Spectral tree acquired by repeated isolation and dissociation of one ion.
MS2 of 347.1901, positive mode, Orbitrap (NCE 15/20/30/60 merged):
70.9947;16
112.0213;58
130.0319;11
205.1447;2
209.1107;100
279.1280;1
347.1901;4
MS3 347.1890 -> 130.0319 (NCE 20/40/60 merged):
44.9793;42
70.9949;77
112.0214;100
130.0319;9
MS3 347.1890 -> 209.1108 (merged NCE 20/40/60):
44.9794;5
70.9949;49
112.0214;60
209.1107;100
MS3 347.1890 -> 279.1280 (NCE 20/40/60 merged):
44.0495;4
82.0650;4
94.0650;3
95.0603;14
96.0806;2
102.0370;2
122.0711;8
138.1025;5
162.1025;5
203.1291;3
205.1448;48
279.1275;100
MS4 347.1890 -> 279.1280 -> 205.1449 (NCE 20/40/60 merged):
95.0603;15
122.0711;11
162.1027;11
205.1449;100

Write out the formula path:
C18H27N4OS+ -(C7H10N2O)-> C11H17N2S+
{"adduct": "[M+H]+", "formula": "C18H26N4OS", "smiles": "Cc1nc(C)c(C)c(OCC2CCN(Cc3csc(C)n3)CC2)n1"}
